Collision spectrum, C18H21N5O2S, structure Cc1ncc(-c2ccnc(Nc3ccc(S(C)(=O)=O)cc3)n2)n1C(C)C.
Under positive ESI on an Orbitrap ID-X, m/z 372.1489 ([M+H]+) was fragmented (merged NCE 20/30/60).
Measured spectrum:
• (108.0553,3)
• (134.0711,32)
• (135.0788,3)
• (157.0761,3)
• (250.1090,91) = C14H12N5+
• (251.1168,100)
• (266.1040,4)
• (283.1071,6)
• (330.1022,96) = C15H16N5O2S+
• (372.1493,23) = C18H22N5O2S+
